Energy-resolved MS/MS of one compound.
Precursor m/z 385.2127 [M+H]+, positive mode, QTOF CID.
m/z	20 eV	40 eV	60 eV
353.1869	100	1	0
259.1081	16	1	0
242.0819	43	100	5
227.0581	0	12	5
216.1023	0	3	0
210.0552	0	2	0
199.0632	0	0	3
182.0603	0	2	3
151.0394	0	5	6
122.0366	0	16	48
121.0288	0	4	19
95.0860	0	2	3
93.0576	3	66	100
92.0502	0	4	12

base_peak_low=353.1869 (C21H25N2O3+); base_peak_high=93.0576 (C6H7N+)
FRAGMENTS	353.1869 C21H25N2O3+; 259.1081 C14H15N2O3+; 242.0819 C14H12NO3+; 122.0366 C7H6O2+; 121.0288 C7H5O2+; 93.0576 C6H7N+; 92.0502 C6H6N+
FORMULA	C22H28N2O4
SMILES	COc1ccc(C(=O)NCC2(OC)CCCCC2)cc1OCc1ccncc1
NAME	4-methoxy-N-[(1-methoxycyclohexyl)methyl]-3-[(pyridin-4-yl)methoxy]benzamide
